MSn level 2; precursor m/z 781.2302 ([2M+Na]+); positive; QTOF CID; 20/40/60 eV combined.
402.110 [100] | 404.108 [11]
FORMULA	C17H21N3O5S
